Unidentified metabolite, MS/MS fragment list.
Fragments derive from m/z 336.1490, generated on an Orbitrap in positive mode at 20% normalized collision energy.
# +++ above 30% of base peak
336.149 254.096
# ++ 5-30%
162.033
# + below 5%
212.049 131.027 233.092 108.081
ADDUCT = [M+H]+
FORMULA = C15H21N5O2S
SMILES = Cc1cnn(C2CC3CCC(C2)N3S(=O)(=O)c2cn(C)cn2)c1
